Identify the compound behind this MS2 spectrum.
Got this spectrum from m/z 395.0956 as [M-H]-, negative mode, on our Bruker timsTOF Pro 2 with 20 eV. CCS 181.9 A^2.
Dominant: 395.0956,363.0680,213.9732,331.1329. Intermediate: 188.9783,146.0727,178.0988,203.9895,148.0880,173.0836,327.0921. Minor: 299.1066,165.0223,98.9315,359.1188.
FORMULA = C17H21ClN4O3S
SMILES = COC1CC(c2nc(C3CC3)n[nH]2)N(S(=O)(=O)c2c(C)cccc2Cl)C1
NAME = 5-[(2S,4R)-1-(2-chloro-6-methylbenzenesulfonyl)-4-methoxypyrrolidin-2-yl]-3-cyclopropyl-1H-1,2,4-triazole
